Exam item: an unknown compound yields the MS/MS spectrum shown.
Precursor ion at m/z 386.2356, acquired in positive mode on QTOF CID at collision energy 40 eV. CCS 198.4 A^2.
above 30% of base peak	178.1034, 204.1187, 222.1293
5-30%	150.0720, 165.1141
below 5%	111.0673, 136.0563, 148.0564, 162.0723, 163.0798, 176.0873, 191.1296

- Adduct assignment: [M+H]+
- Neutral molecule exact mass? 385.2278
- Which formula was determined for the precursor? C21H29FN5O+
- Dominant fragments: 222.1293 C13H17FNO+, 204.1187 C13H15FN+, 191.1296 C10H15N4+, 178.1034 C11H13FN+, 163.0798 C10H10FN+, 162.0723 C10H9FN+, 150.0720 C9H9FN+, 136.0563 C8H7FN+
- Neutral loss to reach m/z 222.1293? C8H12N4
- Formula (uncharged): C21H28FN5O
- What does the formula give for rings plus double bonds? 10
- What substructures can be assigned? alcohol, aniline nitrogen, benzene ring, piperidine, pyrimidine, aryl fluoride
- Identify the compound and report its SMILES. c1c(F)ccc(N2CCC(O)CC2)c1C(C)Nc1cc(NCC2CC2)ncn1
- Best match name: 1-{2-[1-({6-[(cyclopropylmethyl)amino]pyrimidin-4-yl}amino)ethyl]-4-fluorophenyl}piperidin-4-ol
